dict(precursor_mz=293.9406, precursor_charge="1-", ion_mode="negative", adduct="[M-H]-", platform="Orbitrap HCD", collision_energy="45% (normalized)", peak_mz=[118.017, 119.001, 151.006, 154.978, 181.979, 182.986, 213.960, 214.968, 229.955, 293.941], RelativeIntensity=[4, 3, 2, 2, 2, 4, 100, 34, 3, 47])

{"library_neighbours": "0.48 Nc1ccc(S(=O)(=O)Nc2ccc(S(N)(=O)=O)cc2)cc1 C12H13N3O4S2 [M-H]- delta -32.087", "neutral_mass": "294.9488", "candidate_formulas": "C10H2ClF4NOS (-1.0 ppm), C10H3Cl2N5S (-2.5 ppm), C13HClF3NS (+2.9 ppm), C7H6ClN3O4S2 (-3.2 ppm), C7H3ClFN3O5S (+4.3 ppm); 15 CHNOPSFCl formulas within 5 ppm", "formula": "C7H6ClN3O4S2", "fragments": "214.968 C7H4ClN2O2S-; 213.960 C7H3ClN2O2S-", "class": "Organoheterocyclic compounds > Thiadiazines > Benzothiadiazines", "name": "chlorothiazide", "smiles": "NS(=O)(=O)c1cc2c(cc1Cl)NC=NS2(=O)=O"}
